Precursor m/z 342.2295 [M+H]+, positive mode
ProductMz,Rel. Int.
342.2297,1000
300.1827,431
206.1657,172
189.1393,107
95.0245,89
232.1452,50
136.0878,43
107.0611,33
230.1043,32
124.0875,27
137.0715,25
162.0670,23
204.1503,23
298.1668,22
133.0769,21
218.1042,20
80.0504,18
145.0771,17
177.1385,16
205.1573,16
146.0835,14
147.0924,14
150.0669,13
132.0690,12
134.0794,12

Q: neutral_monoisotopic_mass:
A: 341.2216
Q: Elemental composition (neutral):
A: C19H27N5O
Q: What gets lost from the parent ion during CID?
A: C3H6 (propene) to 300.1827
Q: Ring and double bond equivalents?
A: 9
Q: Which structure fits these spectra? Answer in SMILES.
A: CC(C)n1nccc1C(=O)NCc1ccnc(N2CCCCCC2)c1
Q: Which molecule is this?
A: N-{[2-(azepan-1-yl)pyridin-4-yl]methyl}-1-(propan-2-yl)-1H-pyrazole-5-carboxamide
Q: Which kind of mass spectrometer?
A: Bruker timsTOF Pro 2
Q: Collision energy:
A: 20/40/60 eV combined
Q: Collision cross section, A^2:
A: 189.2
